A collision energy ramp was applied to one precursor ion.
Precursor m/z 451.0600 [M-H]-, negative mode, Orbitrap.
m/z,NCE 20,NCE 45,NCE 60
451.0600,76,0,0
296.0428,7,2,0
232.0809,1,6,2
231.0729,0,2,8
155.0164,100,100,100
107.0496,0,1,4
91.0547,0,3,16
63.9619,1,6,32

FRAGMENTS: 91.0547 C7H7-; 63.9619 O2S-
FORMULA: C20H18F2N2O4S2
SMILES: Cc1ccc(S(=O)(=O)Nc2cc(F)c(F)cc2NS(=O)(=O)c2ccc(C)cc2)cc1
NAME: N,N'-(4,5-Difluoro-1,2-phenylene)bis(4-methylbenzenesulfonamide)
